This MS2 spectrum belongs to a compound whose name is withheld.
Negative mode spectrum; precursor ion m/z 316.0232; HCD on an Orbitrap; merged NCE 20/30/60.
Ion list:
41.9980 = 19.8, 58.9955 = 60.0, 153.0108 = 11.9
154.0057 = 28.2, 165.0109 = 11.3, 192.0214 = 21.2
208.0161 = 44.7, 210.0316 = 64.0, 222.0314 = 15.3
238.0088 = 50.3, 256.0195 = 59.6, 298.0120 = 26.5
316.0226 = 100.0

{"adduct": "[M-H]-", "neutral_mass": "317.0311", "precursor_ion": "C13H15ClNO2S2-", "fragments": "256.0195 C11H11ClNO2S-; 238.0088 C11H9ClNOS-; 210.0316 C10H9ClNO2-; 208.0161 C10H7ClNO2-; 58.9955 C2H3S-", "diagnostic_ions": "41.9980 = cyanate", "formula": "C13H16ClNO2S2", "rdbe": "6", "groups": "amide; alcohol; thioether; benzene ring; aryl chloride", "smiles": "O=C(NCC1(O)CSCCSC1)c1cccc(Cl)c1"}
